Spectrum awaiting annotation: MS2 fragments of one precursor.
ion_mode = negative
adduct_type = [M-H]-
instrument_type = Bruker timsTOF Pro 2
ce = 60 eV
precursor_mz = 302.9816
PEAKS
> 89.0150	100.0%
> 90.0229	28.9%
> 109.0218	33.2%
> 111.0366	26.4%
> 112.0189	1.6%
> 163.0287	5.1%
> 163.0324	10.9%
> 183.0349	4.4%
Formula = C11H7ClF2N2O2S
Groups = sulfonamide; benzene ring; pyridine; aryl fluoride; aryl chloride
Smiles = O=S(=O)(Nc1ncccc1F)c1ccc(F)cc1Cl
